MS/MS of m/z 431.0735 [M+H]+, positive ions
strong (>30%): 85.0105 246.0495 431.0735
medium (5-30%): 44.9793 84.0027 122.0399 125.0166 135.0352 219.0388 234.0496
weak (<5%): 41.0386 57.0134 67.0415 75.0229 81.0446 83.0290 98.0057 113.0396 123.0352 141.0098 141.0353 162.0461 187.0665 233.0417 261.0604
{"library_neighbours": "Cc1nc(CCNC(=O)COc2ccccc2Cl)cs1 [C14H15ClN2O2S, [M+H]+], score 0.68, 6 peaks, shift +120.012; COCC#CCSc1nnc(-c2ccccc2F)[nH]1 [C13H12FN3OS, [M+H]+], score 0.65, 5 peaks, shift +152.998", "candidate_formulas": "C20H16ClFN4O2S (-1.0 ppm), C20H22Cl2FO3P (-1.3 ppm), C13H15F5N6OS2 (-1.6 ppm), C17H23Cl2F2O4P (-3.9 ppm); 156 CHNOPSFCl formulas within 5 ppm", "formula": "C20H16ClFN4O2S", "fragments": "261.0604 C12H10FN4S+; 246.0495 C12H9FN3S+; 234.0496 C11H9FN3S+; 67.0415 C4H5N+", "smiles": "O(CC(=O)NCCc1csc2nc(-c3ccc(F)cc3)nn12)c1ccc(Cl)cc1", "instrument": "Orbitrap ID-X, MSn scans merged into one pseudo-MS2", "collision_energy": "merged NCE 20/40/45/60"}
